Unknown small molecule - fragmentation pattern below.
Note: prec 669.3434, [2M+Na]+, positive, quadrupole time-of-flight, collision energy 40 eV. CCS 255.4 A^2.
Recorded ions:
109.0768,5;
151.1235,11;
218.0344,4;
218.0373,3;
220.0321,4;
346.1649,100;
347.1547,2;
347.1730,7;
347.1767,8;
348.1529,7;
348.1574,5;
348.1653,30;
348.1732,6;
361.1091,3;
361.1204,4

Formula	C17H26ClN3O
Smiles	CN(C)CC1CCN(C(=O)NCCCc2ccccc2Cl)C1
